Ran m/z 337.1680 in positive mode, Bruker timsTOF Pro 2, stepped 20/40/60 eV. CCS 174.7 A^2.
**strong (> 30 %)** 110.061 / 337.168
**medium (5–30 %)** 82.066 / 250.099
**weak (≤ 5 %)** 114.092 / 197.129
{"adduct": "[M+H]+", "formula": "C16H21FN4O3", "groups": "amide; lactam; tertiary amine; pyridine; morpholine; aryl fluoride", "smiles": "O=C(NC1CC(=O)N(CCN2CCOCC2)C1)c1ccncc1F"}
